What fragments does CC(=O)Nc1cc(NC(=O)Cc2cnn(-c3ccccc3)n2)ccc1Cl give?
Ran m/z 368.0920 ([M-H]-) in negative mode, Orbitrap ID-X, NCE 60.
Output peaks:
peak_mz    height     annotation
================================
91.042     0.404      C6H5N-
92.050     0.394      C6H6N-
102.035    1.000      C7H4N-
117.046    0.055      C7H5N2-
131.061    0.640      C8H7N2-
147.056    0.092      C8H7N2O-
184.052    0.463      C10H6N3O-
212.047    0.055
